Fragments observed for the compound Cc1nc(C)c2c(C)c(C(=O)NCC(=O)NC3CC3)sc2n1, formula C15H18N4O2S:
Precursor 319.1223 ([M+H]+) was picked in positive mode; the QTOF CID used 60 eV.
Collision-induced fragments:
"peak_mz","Abundance %","assignment"
"68.9797","3.1",""
"77.0391","4.4",""
"94.9957","40.4",""
"109.0116","5.7",""
"133.0767","3.0",""
"136.0226","30.8",""
"145.0770","17.8",""
"177.0492","100.0","C9H9N2S+"
"179.0502","9.0",""
"205.0435","14.2","C10H9N2OS+"
